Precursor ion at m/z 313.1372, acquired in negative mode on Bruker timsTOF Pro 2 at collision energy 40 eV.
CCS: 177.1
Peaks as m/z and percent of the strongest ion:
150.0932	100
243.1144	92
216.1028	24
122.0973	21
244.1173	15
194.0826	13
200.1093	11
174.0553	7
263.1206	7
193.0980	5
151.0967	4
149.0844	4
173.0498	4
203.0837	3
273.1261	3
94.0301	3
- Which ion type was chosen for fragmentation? [M-H]-
- Neutral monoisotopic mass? 314.1442
- Which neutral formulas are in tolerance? C15H20F2N2O3 (+0.9 ppm), C9H22N4O8 (+2.3 ppm), C14H25ClF2O3 (-4.9 ppm); 40 CHNOPSFCl formulas within 10 ppm
- Deduce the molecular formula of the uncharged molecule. C15H20F2N2O3
- What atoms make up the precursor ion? C15H19F2N2O3-
- MS2 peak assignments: 243.1144 C14H15N2O2-; 216.1028 C13H14NO2-; 122.0973 C8H12N-
- Which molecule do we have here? 4-[4,4-difluoro-2-(hydroxymethyl)pyrrolidine-1-carbonyl]-6-(2-methylpropyl)pyridin-2-ol
- Canonical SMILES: CC(C)Cc1cc(C(=O)N2CC(F)(F)CC2CO)cc(O)n1
